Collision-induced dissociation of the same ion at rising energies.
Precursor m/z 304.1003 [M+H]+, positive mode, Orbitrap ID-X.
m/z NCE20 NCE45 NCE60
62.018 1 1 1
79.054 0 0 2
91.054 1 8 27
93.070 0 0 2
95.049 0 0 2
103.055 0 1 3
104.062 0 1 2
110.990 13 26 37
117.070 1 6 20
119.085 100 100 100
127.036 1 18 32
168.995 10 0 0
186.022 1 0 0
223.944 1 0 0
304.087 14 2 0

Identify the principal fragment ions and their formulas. 119.085 C9H11+; 117.070 C9H9+; 110.990 C5H3OS+; 91.054 C7H7+. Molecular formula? C16H17NO3S. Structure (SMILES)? Cc1ccc(C(C)NC(=O)COC(=O)c2cccs2)cc1.
